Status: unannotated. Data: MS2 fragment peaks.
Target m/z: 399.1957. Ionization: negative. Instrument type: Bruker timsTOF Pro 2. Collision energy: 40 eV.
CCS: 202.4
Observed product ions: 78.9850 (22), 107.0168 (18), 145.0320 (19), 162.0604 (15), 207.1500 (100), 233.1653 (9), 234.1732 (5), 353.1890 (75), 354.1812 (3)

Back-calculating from [M+HCOO]-, 399.1957 - 44.9982 yields a neutral mass of 354.1975 Da.
Formula: C18H30N2O3S, -0.6 ppm, RDBE 5 (one of 42 candidates at 10 ppm).
Breaking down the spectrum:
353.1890 C18H29N2O3S-, loss of formic acid from the adduct (CH2O2)
233.1653 C14H21N2O-, loss of C5H10O4S
207.1500 C12H19N2O-, loss of C7H12O4S
162.0604 C6H12NO2S-, loss of C13H19NO3
145.0320 C6H9O2S-, loss of C13H22N2O3
107.0168 C3H7O2S-, loss of C16H24N2O3
78.9850 CH3O2S-, loss of C18H28N2O3
Fragments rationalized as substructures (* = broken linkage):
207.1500 *NC(=O)NCC1C2CC3CC(C2)CC1C3
162.0604 *NC1CCC(C)S(=O)(=O)C1
145.0320 *C1CCC(C)S(=O)(=O)C1
78.9850 *CS(*)(=O)=O
These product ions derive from CC1CCC(NC(=O)NCC2C3CC4CC(C3)CC2C4)CS1(=O)=O, molecular formula C18H30N2O3S.
